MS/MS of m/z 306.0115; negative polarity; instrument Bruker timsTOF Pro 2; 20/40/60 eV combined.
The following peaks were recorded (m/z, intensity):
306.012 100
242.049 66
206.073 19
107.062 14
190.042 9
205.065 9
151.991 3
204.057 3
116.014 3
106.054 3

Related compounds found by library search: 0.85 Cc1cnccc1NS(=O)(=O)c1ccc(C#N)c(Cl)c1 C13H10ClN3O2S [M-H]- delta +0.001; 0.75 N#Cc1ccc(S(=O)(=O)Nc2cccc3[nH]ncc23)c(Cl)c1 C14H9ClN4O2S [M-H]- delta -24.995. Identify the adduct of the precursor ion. [M-H]-. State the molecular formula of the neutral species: C13H10ClN3O2S. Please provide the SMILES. Cc1cc(NS(=O)(=O)c2ccc(C#N)c(Cl)c2)ccn1.
